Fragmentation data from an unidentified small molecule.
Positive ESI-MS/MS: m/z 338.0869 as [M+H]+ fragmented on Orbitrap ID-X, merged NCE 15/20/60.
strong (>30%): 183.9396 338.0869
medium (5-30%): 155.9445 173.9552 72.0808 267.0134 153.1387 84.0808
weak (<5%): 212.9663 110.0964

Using [M+H]+, the arithmetic 338.0869 - 1.0073 gives 337.0796 Da for M.
Allowing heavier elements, C15H20BrN3O fits at +1.9 ppm (RDBE 7).
Breaking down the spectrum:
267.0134 C11H12BrN2O+, loss of pyrrolidine (C4H9N)
212.9663 C7H6BrN2O+, loss of C8H15N
183.9396 C6H3BrNO+, loss of C9H18N2
155.9445 C5H3BrN+, loss of C10H18N2O
153.1387 C9H17N2+, loss of C6H4BrNO
84.0808 C5H10N+, loss of C10H11BrN2O; tetrahydropyridinium (piperidine type)
72.0808 C4H10N+, loss of C11H11BrN2O
Substructure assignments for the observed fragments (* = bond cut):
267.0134 *C1CCN(C(=O)c2cncc(Br)c2)CC1
183.9396 *C(=O)c1cncc(Br)c1
155.9445 *c1cncc(Br)c1
153.1387 *N1CCC(N2CCCC2)CC1
Solution: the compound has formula C15H20BrN3O and SMILES O=C(c1cncc(Br)c1)N1CCC(N2CCCC2)CC1.
Assigned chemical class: Organoheterocyclic compounds > Pyridines and derivatives > Pyridinecarboxylic acids and derivatives
